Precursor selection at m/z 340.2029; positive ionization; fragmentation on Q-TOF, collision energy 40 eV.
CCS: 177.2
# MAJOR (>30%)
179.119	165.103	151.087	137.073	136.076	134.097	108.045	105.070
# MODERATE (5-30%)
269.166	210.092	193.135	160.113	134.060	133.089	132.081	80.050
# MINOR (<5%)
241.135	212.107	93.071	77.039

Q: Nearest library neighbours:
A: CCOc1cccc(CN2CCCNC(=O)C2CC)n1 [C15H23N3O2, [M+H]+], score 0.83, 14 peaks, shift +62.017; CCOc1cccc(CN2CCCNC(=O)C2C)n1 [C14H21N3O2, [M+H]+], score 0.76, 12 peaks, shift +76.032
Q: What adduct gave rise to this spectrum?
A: [M+H]+
Q: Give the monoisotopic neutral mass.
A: 339.1947
Q: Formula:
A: C20H25N3O2
Q: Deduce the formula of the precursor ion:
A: C20H26N3O2+
Q: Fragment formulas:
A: 179.119 C10H15N2O+; 165.103 C9H13N2O+; 137.073 C7H9N2O+; 136.076 C8H10NO+; 105.070 C8H9+
Q: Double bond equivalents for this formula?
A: 10
Q: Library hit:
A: 3-benzyl-4-[(6-ethoxypyridin-2-yl)methyl]-1,4-diazepan-2-one
Q: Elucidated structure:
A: CCOc1cccc(CN2CCCNC(=O)C2Cc2ccccc2)n1
